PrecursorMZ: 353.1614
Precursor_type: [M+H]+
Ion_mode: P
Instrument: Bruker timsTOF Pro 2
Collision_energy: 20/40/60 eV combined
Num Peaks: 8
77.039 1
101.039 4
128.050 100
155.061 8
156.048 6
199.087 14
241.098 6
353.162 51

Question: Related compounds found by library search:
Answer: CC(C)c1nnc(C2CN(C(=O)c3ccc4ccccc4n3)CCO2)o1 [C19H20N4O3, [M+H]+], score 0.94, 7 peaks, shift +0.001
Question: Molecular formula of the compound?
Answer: C19H20N4O3
Question: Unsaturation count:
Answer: 12
Question: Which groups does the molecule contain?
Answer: amide; benzene ring; pyridine; morpholine
Question: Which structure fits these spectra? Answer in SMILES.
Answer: CC(C)c1nnc(C2CN(C(=O)c3nccc4ccccc34)CCO2)o1
Question: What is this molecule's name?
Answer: 1-{2-[5-(propan-2-yl)-1,3,4-oxadiazol-2-yl]morpholine-4-carbonyl}isoquinoline
